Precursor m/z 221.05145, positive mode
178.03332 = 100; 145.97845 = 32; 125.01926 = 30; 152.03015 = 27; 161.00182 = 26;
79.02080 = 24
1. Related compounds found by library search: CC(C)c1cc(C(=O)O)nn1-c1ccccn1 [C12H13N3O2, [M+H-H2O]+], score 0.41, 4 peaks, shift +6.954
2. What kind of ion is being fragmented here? [M+H-H2O]+
3. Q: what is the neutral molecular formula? C11H8F2N2O2
4. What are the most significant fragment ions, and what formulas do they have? 178.03332 C9H4F2N2+
5. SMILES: Cc1cc(C(=O)O)nn1-c1ccc(F)cc1F
6. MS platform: Orbitrap ID-X
7. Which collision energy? NCE 60%
